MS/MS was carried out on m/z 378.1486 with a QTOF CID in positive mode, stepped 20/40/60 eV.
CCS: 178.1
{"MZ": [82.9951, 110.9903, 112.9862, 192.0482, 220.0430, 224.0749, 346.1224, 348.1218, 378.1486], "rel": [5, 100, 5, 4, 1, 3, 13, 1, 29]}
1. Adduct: [M+H]+
2. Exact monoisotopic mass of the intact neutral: 377.1409
3. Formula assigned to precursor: C18H24N3O4S+
4. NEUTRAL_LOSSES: CH4O (methanol) to 346.1224
5. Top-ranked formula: C18H23N3O4S
6. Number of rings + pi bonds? 9
7. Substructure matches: amide, methoxy, piperidine, thiophene
8. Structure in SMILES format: COC1(c2nc(C3CCOCC3)no2)CCN(C(=O)c2ccsc2)CC1
9. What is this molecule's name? 4-methoxy-4-[3-(oxan-4-yl)-1,2,4-oxadiazol-5-yl]-1-(thiophene-3-carbonyl)piperidine
